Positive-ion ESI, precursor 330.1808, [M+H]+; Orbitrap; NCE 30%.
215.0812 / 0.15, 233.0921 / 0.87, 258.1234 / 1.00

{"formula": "C18H23N3O3", "fragments": "258.1234 C14H16N3O2+; 215.0812 C12H11N2O2+", "smiles": "COc1cccc(-c2nc(C(=O)N3CCOCC3(C)C)c(C)[nH]2)c1"}
